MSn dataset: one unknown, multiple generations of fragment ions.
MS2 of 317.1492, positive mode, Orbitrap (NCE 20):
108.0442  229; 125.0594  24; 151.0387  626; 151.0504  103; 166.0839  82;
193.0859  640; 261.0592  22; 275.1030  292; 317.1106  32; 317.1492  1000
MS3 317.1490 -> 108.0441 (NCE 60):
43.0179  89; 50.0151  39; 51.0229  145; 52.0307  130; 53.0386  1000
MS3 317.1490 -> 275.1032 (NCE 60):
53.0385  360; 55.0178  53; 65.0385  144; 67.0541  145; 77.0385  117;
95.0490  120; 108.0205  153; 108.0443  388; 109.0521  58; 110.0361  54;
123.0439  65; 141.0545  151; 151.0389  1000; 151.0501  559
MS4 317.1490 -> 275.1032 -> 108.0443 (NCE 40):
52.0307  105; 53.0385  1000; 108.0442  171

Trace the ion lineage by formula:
C17H21N2O4+ -(C11H15NO3)-> C6H6NO+
C17H21N2O4+ -(C3H6)-> C14H15N2O4+ -(C8H9NO3)-> C6H6NO+
Question: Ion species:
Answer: [M+H]+
Question: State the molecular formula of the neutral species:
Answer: C17H20N2O4
Question: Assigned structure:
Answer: COc1cc(C(=O)NN=Cc2ccc(C)o2)ccc1OC(C)C
Question: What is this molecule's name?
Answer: 4-isopropoxy-3-methoxy-N'-[(5-methyl-2-furyl)methylene]benzohydrazide
